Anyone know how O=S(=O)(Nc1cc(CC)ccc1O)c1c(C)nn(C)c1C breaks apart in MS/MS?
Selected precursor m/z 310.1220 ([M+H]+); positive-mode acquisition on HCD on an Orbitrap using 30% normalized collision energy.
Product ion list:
56.0495 | 0.02
108.0807 | 0.04 "C7H10N+"
110.0839 | 0.09 "C6H10N2+"
111.0916 | 0.12 "C6H11N2+"
136.0757 | 0.59 "C8H10NO+"
137.0835 | 0.22 "C8H11NO+"
173.0381 | 0.07 "C6H9N2O2S+"
175.0536 | 1.00 "C6H11N2O2S+"
310.1220 | 0.06 "C14H20N3O3S+"
